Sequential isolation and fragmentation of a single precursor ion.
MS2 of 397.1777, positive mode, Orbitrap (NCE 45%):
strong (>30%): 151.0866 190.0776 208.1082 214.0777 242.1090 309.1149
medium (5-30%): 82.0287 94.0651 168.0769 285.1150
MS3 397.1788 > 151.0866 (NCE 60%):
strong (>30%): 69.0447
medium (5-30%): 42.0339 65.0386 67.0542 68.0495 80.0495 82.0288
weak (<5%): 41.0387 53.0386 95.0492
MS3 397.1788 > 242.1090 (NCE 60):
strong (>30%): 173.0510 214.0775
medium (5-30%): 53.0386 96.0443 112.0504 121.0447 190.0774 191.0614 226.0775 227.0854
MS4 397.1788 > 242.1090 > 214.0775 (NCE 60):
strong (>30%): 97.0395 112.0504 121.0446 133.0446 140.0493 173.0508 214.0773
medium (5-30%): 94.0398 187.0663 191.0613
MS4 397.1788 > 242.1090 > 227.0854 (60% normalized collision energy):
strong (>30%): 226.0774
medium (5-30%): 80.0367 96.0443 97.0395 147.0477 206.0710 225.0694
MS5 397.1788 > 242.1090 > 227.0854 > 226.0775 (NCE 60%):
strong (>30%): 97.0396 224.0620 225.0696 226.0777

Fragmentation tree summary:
C20H22FN6O2+ -(C6H9N3O2)-> C14H13FN3+ -(C2H4)-> C12H9FN3+
C20H22FN6O2+ -(C6H9N3O2)-> C14H13FN3+ -(CH3)-> C13H10FN3+ -(H)-> C13H9FN3+
{"adduct": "[M+H]+", "formula": "C20H21FN6O2", "smiles": "Cn1c(N2CCC(Nc3nccc(-c4ccccc4F)n3)C2)cc(=O)n(C)c1=O"}
